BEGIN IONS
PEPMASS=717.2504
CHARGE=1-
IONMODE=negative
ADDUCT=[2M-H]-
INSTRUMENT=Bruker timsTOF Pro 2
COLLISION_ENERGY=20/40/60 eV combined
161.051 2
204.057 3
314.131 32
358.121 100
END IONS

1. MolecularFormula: C18H18FN3O4
2. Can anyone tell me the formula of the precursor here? C36H35F2N6O8-
3. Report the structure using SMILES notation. O=C(c1cc(-c2ccc(F)cc2)[nH]n1)N1CC2COCCC2(C(=O)O)C1
